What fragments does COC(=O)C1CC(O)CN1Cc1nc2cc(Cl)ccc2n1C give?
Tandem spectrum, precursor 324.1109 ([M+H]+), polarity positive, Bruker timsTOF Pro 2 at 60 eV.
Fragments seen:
s (over 30%) at m/z 179.038, 130.087, 144.069, 100.076.
m (5 to 30%) at m/z 137.003, 82.065, 117.058.
Ion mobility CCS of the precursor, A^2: 174.9
